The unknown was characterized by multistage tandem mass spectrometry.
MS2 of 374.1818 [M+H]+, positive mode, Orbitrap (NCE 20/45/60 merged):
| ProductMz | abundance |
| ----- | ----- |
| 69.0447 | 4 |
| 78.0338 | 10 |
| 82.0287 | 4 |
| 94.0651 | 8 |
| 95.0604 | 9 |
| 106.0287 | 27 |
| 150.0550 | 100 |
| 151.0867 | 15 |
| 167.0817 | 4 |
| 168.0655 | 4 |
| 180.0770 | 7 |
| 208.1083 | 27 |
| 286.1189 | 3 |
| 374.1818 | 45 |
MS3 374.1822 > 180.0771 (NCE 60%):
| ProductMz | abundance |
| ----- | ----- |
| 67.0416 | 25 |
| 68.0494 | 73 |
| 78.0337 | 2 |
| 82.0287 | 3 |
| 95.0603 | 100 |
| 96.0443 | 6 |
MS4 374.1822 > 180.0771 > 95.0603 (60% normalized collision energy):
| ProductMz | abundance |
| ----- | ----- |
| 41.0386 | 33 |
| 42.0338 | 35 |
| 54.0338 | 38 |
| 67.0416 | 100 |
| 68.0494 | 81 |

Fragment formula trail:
C18H24N5O4+ -(C10H14N2O2)-> C8H10N3O2+ -(C3H3NO2)-> C5H7N2+
- What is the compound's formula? C18H23N5O4
- Proposed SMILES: Cn1c(N2CCC(NCc3cc4c(cn3)OCCO4)C2)cc(=O)n(C)c1=O
